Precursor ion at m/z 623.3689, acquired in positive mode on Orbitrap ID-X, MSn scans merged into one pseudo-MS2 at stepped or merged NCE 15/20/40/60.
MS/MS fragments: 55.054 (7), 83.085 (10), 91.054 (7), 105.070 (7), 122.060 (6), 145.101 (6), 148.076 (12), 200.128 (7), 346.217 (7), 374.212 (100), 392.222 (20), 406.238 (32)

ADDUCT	[M+H]+
FORMULA	C36H50N2O7
SMILES	C1=CC(OC)CC(=O)Nc2cc(O)cc(c2)CCC=C(C)C(O)C(C)C(OC(=O)C(C)NC(=O)C2CCCCC2)CC=CC=C1
NAME	Trienomycin A
MAIN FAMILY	Streptomycetaceae
